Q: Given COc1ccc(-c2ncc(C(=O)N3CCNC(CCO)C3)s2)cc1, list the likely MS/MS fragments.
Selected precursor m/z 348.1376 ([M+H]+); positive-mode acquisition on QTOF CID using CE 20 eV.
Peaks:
data = {218.028: 100.0, 348.138: 59.4, 236.038: 12.6, 113.108: 6.4, 190.033: 5.8, 192.049: 3.0, 261.070: 2.7, 85.076: 2.1}
